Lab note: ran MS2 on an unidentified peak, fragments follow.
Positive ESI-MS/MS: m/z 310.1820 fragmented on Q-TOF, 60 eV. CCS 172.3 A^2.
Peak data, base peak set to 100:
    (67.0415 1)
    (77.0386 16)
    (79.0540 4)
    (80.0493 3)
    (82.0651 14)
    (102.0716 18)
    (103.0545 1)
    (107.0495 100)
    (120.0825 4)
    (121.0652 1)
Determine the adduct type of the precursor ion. [M+H]+
Proposed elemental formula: C17H24FNO3
Write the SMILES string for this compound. CCCOc1ccc(CCC(=O)N2CC(F)CC2CO)cc1
